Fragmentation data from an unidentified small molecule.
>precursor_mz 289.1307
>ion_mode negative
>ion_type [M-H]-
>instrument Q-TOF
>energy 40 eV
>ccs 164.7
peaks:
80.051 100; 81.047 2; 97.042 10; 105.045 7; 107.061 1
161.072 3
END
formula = C14H18N4O3
smiles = c1c(OC2COCC2NC(=O)c2c[nH]cc2C)cnn1C
